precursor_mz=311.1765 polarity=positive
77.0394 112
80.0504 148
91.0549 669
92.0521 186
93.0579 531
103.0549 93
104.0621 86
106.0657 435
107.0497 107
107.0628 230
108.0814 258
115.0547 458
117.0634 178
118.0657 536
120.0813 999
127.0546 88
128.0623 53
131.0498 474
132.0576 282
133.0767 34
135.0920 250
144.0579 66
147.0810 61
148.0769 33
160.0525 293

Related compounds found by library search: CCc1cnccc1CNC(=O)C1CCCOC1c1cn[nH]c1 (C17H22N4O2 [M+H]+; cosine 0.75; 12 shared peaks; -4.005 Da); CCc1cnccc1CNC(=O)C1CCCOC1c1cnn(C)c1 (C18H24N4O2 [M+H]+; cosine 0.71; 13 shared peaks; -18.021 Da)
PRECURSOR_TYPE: [M+H]+
Molecular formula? C19H22N2O2
PRECURSOR_FORMULA: C19H23N2O2+
Major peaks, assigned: 120.0813 C8H10N+; 118.0657 C8H8N+; 91.0549 C7H7+
Deduced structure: CCc1cnccc1CNC(=O)C1CC1c1ccccc1OC
Instrument: Bruker timsTOF Pro 2
Energy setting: 60 eV
Collision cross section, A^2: 183.7
